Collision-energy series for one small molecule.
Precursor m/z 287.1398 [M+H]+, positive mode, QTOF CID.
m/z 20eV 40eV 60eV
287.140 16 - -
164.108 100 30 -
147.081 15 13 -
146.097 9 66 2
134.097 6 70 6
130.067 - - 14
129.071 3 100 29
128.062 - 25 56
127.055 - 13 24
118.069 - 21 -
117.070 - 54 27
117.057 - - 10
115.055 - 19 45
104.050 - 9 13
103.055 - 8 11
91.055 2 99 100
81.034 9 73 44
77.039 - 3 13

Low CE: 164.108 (C10H14NO+) most intense. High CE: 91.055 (C7H7+) most intense.
- Identify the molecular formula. C16H18N2O3
- Structure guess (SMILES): O=C(NCc1ccco1)NC1CCOC1c1ccccc1
